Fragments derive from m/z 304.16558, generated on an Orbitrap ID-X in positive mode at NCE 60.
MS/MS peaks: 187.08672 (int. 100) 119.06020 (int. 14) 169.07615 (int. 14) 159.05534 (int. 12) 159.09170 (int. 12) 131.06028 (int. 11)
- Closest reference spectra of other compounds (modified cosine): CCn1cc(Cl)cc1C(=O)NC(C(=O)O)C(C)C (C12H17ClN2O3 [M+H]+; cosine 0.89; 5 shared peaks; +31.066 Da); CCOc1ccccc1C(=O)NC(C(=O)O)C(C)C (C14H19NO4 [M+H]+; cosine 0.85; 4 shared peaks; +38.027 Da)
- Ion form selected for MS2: [M+H]+
- Candidate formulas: C16H21N3O3 (0.0 ppm), C8H23ClFN7O2 (-0.9 ppm), C13H22FN3O4 (-3.7 ppm); 11 CHNOPSFCl formulas within 5 ppm
- Elemental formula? C16H21N3O3
- Classification: Benzodiazines
- Which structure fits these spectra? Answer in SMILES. CCCn1c(=O)c(CCCOC(=O)NC)nc2ccccc21
- Name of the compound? Bamaquimast
